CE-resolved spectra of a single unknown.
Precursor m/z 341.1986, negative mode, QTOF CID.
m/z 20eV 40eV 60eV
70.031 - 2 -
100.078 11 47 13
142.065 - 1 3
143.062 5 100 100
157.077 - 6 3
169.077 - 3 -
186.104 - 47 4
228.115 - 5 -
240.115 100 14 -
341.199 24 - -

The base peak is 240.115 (C14H14N3O-) when the collision energy is low and 143.062 (C9H7N2-) when it is high.
1. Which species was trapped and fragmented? [M-H]-
2. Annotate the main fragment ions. 240.115 C14H14N3O-; 186.104 C11H12N3-; 143.062 C9H7N2-; 100.078 C5H10NO-
3. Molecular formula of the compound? C19H26N4O2
4. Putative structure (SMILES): CC(C)(C)C(=O)NCCC(=O)NCCNc1ccc2ccccc2n1
